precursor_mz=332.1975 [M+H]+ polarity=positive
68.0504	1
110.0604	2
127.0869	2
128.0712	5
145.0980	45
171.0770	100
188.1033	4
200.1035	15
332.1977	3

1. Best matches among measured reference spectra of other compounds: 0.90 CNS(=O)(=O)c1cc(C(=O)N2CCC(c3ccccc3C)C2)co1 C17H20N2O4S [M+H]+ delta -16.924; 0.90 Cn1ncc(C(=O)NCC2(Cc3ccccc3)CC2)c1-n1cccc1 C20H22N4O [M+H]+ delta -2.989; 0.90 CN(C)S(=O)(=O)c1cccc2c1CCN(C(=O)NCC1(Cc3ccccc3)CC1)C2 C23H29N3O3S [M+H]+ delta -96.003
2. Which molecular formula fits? C18H25N3O3
3. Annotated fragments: 200.1035 C8H14N3O3+, 188.1033 C7H14N3O3+, 171.0770 C7H11N2O3+, 145.0980 C6H13N2O2+, 128.0712 C6H10NO2+
4. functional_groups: amide, alcohol, urea, benzene ring, pyrrolidine
5. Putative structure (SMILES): NC(=O)CC1CN(C(=O)NCCC2(c3ccccc3)CC2)CC1O
6. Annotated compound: rac-(3R,4S)-3-(carbamoylmethyl)-4-hydroxy-N-[2-(1-phenylcyclopropyl)ethyl]pyrrolidine-1-carboxamide
7. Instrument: Bruker timsTOF Pro 2
8. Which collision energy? 20 eV
9. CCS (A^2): 177.9
